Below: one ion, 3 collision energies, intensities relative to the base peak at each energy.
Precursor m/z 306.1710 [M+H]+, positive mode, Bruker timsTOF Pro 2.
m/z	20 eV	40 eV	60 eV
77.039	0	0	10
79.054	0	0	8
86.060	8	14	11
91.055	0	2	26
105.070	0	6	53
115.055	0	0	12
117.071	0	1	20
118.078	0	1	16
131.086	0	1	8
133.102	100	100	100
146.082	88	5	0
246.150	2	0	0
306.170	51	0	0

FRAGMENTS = 146.082 C6H12NO3+; 133.102 C10H13+; 118.078 C9H10+; 117.071 C9H9+; 115.055 C9H7+; 105.070 C8H9+; 91.055 C7H7+; 86.060 C4H8NO+
FORMULA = C17H23NO4
SMILES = COC(=O)C1CN(C(=O)Cc2c(C)cc(C)cc2C)CCO1
